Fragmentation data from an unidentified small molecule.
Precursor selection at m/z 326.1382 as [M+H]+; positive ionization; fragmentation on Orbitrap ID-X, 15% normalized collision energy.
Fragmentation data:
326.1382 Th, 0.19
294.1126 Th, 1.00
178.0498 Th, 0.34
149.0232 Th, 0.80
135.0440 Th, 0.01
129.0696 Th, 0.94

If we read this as [M+H]+, the neutral should be 326.1382 - 1.0073 = 325.1309 Da.
The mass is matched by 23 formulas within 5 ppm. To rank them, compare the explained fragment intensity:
C17H21F2NOS -0.8 ppm, 100%
C19H19NO4 -1.5 ppm, 100%
C14H22F3NO2S -4.3 ppm, 69%
C13H20N5O3P +1.7 ppm, 68%
C12H16FN7O3 +3.3 ppm, 68%
Coverage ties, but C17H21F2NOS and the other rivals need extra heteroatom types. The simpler C19H19NO4 is right (-1.5 ppm; RDBE 11).
The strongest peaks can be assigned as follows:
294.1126 C18H16NO3+, loss of methanol (CH4O)
178.0498 C9H8NO3+, loss of C10H12O
149.0232 C8H5O3+, loss of C11H15NO
129.0696 C10H9+, loss of C9H11NO4
Note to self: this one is COC1(CNC(=O)c2ccc3c(c2)OCO3)Cc2ccccc2C1, C19H19NO4.
